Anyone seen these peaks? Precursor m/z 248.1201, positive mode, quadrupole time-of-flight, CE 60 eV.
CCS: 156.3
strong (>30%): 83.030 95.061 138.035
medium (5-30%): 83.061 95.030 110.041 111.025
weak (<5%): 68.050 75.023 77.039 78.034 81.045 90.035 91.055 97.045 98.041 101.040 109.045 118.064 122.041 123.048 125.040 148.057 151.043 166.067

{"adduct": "[M+H]+", "formula": "C13H14FN3O", "smiles": "Cn1nccc1CN1CCOc2ccc(F)cc21"}
